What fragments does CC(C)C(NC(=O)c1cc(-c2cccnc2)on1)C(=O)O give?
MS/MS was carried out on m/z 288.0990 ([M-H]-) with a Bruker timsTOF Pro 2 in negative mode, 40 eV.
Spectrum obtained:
                mz  RelativeIntensity
-------------------------------------
           65.9991                  8
           78.0354                  7
          103.0303                 37
          127.0298                  4
          145.0411                100
